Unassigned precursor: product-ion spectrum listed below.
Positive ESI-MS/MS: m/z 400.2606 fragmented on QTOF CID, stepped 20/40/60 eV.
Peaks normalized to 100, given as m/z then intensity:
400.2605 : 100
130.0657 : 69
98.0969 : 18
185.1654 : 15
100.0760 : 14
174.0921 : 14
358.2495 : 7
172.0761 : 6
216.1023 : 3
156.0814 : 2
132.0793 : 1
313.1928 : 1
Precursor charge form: [M+H]+
Label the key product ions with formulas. 358.2495 C21H32N3O2+; 216.1023 C13H14NO2+; 185.1654 C10H21N2O+; 174.0921 C11H12NO+; 172.0761 C11H10NO+; 130.0657 C9H8N+; 100.0760 C5H10NO+; 98.0969 C6H12N+
What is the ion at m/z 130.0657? C9H8N+
So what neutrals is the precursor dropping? C2H2O (ketene) to 358.2495
Which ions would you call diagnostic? 100.0760 = methylene-morpholinium
Which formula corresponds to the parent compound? C23H33N3O3
Does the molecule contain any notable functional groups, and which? amide, tertiary amine, benzene ring, piperidine, morpholine
Identify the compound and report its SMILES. CC(=O)N1CC(CCC(=O)N2CCCC(CN3CCOCC3)C2)c2ccccc21
